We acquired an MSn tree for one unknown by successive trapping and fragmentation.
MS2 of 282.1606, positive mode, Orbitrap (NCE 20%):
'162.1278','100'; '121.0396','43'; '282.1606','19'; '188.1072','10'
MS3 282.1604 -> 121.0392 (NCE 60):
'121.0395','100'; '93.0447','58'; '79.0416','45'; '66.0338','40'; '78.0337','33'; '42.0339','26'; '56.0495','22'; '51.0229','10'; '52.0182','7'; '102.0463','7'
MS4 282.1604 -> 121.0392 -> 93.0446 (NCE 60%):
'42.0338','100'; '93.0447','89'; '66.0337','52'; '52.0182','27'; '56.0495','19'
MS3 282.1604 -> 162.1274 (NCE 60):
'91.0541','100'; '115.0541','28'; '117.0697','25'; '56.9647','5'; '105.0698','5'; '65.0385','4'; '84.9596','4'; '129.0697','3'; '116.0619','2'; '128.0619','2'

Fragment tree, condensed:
C17H20N3O+ -(C11H15N)-> C6H5N2O+ -(CO)-> C5H5N2+
C17H20N3O+ -(C6H4N2O)-> C11H16N+
adduct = [M+H]+
formula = C17H19N3O
smiles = C1(c2ccccc2)CCCCN1C(=O)Nc1ccncc1
